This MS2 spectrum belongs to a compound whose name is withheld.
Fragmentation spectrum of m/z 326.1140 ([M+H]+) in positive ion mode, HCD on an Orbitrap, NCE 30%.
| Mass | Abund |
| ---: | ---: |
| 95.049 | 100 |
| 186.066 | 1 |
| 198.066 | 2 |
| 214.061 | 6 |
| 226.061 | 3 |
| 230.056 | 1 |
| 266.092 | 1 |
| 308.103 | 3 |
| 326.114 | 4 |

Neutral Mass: 325.1063
Precursor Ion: C17H16N3O4+
Formula: C17H15N3O4
Rdbe: 12
Smiles: Cc1ccc(CC(=O)Nc2cccc(-n3ccc(C(=O)O)n3)c2)o1
